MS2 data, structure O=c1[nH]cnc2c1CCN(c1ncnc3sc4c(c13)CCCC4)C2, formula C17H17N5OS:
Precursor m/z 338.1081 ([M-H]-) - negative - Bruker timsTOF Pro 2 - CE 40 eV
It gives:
338.109;1.00
204.061;0.71
121.041;0.38
295.103;0.26
268.092;0.25
133.040;0.18
311.097;0.13
148.051;0.11
CCS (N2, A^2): 183.3
